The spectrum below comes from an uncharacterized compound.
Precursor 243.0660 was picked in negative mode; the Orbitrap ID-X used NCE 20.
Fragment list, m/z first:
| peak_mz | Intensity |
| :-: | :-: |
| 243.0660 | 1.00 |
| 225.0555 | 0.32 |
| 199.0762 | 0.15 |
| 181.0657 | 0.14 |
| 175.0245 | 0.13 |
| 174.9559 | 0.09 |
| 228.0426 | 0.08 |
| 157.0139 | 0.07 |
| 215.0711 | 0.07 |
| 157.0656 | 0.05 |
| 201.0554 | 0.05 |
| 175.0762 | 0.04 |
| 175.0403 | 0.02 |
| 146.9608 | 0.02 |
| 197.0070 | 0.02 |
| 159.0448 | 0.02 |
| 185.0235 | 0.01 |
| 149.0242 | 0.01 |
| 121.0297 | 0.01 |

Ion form [M-H]-; neutral M computed as 243.0660 + 1.0073 = 244.0733.
For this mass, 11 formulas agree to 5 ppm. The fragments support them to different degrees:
C12H14F2OS -0.3 ppm, 45%
C14H12O4 -1.2 ppm, 73%
C6H14ClFN4O3 -2.3 ppm, 69%
C8H13N4O3P +3.1 ppm, 8%
Top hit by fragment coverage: C14H12O4 [-1.2 ppm, RDBE 9]
Interpretation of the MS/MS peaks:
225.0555 C14H9O3-, loss of water (H2O)
215.0711 C13H11O3-, loss of carbon monoxide (CO)
199.0762 C13H11O2-, loss of CO2
181.0657 C13H9O-, loss of CH2O3
The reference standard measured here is Gnetol, C14H12O4, Oc1cc(O)cc(C=Cc2c(O)cccc2O)c1.
Compound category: Stilbenes
